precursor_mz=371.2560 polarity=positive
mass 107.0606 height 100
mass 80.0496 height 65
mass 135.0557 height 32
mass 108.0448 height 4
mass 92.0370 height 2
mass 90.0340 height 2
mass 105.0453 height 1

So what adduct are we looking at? [M+H]+. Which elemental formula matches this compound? C20H30N6O. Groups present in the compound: amide; piperidine; pyrazole. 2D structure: CCc1nc(C2CCN(C(=O)c3cnn(C(C)CC)c3C3CC3)CC2)n[nH]1. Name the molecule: 1-[1-(butan-2-yl)-5-cyclopropyl-1H-pyrazole-4-carbonyl]-4-(5-ethyl-1H-1,2,4-triazol-3-yl)piperidine. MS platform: Bruker timsTOF Pro 2. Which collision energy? 60 eV. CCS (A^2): 196.2.
